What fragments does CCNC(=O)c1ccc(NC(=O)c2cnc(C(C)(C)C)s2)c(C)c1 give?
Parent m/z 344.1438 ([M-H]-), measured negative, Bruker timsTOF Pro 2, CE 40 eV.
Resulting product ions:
mid [5-30%] at m/z 140.0538 [C7H10NS-]; 203.0832 [C11H11N2O2-].
high [>30%] at m/z 132.0457 [C8H6NO-].
Collision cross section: 197.2
